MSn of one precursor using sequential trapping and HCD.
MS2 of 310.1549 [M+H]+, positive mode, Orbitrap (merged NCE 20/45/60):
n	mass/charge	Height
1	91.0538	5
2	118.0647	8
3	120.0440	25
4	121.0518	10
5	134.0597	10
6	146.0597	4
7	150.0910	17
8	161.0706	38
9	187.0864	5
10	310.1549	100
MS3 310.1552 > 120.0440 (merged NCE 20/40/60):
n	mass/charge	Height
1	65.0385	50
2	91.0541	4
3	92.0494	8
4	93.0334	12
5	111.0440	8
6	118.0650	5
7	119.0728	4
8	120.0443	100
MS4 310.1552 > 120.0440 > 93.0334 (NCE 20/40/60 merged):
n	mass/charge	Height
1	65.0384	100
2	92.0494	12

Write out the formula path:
C18H20N3O2+ -(C11H14N2O)-> C7H6NO+ -(CHN)-> C6H5O+
{"formula": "C18H19N3O2", "smiles": "COc1ccccc1N1CCN(c2nc3ccccc3o2)CC1"}
